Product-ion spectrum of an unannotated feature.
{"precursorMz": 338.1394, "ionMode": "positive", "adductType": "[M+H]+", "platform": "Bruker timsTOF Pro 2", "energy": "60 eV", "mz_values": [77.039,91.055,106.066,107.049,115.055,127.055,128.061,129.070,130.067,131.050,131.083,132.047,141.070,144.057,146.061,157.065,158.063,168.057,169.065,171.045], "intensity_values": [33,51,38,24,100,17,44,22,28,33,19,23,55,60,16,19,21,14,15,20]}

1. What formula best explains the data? C20H19NO4
2. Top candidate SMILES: O=C(O)Cc1cccc(NC(=O)C2CC23CCOc2ccccc23)c1
